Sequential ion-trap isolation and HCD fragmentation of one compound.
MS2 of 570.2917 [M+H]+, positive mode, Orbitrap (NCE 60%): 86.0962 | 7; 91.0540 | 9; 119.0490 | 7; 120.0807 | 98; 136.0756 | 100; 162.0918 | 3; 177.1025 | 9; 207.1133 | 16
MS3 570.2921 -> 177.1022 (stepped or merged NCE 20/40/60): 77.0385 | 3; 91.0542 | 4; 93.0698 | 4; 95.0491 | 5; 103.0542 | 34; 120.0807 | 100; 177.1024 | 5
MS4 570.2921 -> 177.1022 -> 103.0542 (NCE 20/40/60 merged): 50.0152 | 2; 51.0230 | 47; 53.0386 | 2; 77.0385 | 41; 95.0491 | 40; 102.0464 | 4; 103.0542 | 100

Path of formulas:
C29H40N5O7+ -(C19H27N3O6)-> C10H13N2O+ -(C2H6N2O)-> C8H7+
What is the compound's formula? C29H39N5O7
Which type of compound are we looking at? Amino acids, peptides, and analogues
Translate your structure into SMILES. CC(C)CC(NC(=O)C(Cc1ccccc1)NC(=O)CNC(=O)C(C)NC(=O)C(N)Cc1ccc(O)cc1)C(=O)O
Which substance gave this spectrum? DADLE
